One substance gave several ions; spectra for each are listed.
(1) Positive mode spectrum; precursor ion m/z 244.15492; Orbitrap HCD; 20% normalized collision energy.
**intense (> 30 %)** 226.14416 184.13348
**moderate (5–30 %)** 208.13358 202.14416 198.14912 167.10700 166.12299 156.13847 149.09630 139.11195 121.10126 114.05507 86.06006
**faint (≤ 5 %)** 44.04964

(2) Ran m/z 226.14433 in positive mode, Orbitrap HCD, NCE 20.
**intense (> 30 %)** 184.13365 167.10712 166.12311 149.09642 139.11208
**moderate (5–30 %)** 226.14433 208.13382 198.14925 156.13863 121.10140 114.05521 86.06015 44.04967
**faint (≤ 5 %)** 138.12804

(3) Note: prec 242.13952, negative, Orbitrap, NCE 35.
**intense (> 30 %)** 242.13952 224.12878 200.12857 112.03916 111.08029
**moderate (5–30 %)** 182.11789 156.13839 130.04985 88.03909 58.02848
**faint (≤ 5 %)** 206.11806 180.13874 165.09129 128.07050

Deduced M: 243.1476 from 244.15492 as [M+H]+; 243.1476 from 226.14433 as [M+H-H2O]+; 243.1468 from 242.13952 as [M-H]-.
{"formula": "C12H21NO4", "fragments": "from the [M+H-H2O]+ precursor, 184.13365 C10H18NO2+, 167.10712 C10H15O2+, 166.12311 C10H16NO+, 149.09642 C10H13O+, 139.11208 C9H15O+", "smiles": "CC(=O)NC(C)C(=O)CCCCC(C)C(=O)O"}
